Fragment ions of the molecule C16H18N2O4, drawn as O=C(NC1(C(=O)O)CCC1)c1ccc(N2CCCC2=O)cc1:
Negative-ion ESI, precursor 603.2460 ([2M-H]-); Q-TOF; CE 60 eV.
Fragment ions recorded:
s (30-100%) at m/z 229.098 [C13H13N2O2-], 301.119 [C16H17N2O4-].
m (5-30%) at m/z 257.130 [C15H17N2O2-], 160.077 [C10H10NO-], 273.088 [C14H13N2O4-].
w (0-5%) at m/z 202.087 [C12H12NO2-].
CCS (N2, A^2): 240.6
